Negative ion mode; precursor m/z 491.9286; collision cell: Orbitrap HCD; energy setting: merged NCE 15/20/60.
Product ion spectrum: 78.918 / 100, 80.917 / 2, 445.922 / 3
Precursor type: [M+HCOO]-. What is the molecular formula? C9H16Br2N5O4P. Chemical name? evofosfamide. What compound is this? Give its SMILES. Cn1c(COP(=O)(NCCBr)NCCBr)cnc1[N+](=O)[O-].
